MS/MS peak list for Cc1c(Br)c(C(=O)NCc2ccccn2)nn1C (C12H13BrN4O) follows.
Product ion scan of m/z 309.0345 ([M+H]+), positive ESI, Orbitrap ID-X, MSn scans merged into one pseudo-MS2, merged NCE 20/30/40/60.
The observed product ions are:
mz,intensity,formula
56.0494,25,
65.0385,13,
92.0494,12,C6H6N+
93.0447,3,C5H5N2+
94.0525,3,C5H6N2+
104.9333,2,
110.0599,51,
131.9443,7,
200.9658,57,C6H6BrN2O+
211.0979,2,C12H11N4+
212.1057,18,C12H12N4+
291.0242,100,C12H12BrN4+
309.0349,93,C12H14BrN4O+
